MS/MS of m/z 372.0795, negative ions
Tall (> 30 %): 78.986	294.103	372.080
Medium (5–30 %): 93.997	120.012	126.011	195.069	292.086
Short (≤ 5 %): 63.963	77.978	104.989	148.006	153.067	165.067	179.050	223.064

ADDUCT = [M-H]-
NEUTRAL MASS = 373.0863
FORMULA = C15H20ClN3O4S
FRAGMENTS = 294.103 C14H17ClN3O2-; 292.086 C14H15ClN3O2-; 195.069 C10H12ClN2-; 120.012 C3H6NO2S-; 78.986 CH3O2S-
RDBE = 7
SMILES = CC(NS(C)(=O)=O)C(=O)N(C)C1CCN(c2ccccc2Cl)C1=O
NAME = N-[1-(2-chlorophenyl)-2-oxopyrrolidin-3-yl]-2-methanesulfonamido-N-methylpropanamide
INSTRUMENT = Bruker timsTOF Pro 2
COLLISION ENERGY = stepped 20/40/60 eV
CCS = 185.6
